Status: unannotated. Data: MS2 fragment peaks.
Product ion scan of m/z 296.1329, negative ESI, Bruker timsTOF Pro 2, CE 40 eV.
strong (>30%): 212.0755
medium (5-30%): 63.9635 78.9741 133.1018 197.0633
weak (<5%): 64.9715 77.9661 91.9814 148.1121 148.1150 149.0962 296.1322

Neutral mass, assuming [M-H]-: 296.1329 + 1.0073 = 297.1402 Da.
Of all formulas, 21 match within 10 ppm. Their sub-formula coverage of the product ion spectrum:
C15H23NO3S +1.0 ppm, 100%
C16H16FN5 +4.0 ppm, 75%
C9H24N5O2PS +4.5 ppm, 87%
C8H20FN7O2S +6.2 ppm, 100%
Equal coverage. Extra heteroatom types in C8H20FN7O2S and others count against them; C15H23NO3S stands (+1.0 ppm, RDBE 5).
How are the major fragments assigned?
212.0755 C10H14NO2S-, loss of C5H8O
197.0633 C10H13O2S-, loss of C5H9NO
133.1018 C10H13-, loss of C5H9NO3S
78.9741 HNO2S-, loss of C15H21O
64.9715 HO2S-, loss of C15H21NO
63.9635 O2S-, loss of C15H22NO
The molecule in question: N-(2-cyclopropyl-2-hydroxyethyl)-2,3,5,6-tetramethylbenzene-1-sulfonamide (C15H23NO3S), SMILES Cc1cc(C)c(C)c(S(=O)(=O)NCC(O)C2CC2)c1C.
